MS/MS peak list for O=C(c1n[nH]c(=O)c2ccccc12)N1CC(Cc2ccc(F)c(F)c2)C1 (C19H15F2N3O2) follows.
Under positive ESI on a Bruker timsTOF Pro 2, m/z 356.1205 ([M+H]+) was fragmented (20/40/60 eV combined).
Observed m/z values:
# MAJOR (30-100%)
356.121,173.036,145.041,117.046,90.035
# MODERATE (5-30%)
202.060,167.068,127.036
# MINOR (0-5%)
184.094,152.044,147.061
